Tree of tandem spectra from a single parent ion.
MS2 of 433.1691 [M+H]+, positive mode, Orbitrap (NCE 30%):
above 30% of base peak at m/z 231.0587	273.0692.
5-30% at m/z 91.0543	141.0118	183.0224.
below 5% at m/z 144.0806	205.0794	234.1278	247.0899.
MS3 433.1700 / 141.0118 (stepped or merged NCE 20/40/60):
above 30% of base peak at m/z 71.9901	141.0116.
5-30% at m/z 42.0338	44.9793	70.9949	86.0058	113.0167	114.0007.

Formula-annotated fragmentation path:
C24H25N4O2S+, minus C19H20N2O gives C5H5N2OS+
1. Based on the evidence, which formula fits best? C24H24N4O2S
2. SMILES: CC(=O)N(Cc1ccccc1)c1nc(C)c(C(=O)NCCc2c[nH]c3ccccc23)s1
3. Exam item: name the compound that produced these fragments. 2-[acetyl(benzyl)amino]-N-[2-(1H-indol-3-yl)ethyl]-4-methyl-1,3-thiazole-5-carboxamide
